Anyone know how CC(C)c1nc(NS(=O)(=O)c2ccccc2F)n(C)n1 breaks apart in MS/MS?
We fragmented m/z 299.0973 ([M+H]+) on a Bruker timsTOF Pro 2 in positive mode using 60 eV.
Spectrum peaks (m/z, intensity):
+++, 30-100%	83.060, 125.083 [C5H9N4+], 139.098
++, 5-30%	70.066, 112.087 [C5H10N3+], 219.104
+, 0-5%	97.076, 98.083
Collision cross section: 163.5
